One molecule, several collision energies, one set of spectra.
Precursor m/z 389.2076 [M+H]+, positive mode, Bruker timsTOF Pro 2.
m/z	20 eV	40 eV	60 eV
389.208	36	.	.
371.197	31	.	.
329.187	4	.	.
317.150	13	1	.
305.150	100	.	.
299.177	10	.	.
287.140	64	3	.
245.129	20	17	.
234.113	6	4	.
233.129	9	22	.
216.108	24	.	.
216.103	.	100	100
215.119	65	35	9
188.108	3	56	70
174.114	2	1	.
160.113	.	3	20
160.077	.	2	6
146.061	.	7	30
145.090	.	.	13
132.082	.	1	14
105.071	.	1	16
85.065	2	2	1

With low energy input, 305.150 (C16H21N2O4+) is the prominent product ion; with high energy input, 216.103 (C13H14NO2+) is.
FRAGMENTS: 371.197 C21H27N2O4+, 317.150 C17H21N2O4+, 305.150 C16H21N2O4+, 287.140 C16H19N2O3+, 245.129 C14H17N2O2+, 233.129 C13H17N2O2+, 216.103 C13H14NO2+, 215.119 C13H15N2O+
FORMULA: C21H28N2O5
SMILES: Cc1ccc(N2CCC(C(=O)N(CCC(=O)O)C3CCOCC3)C2=O)cc1C
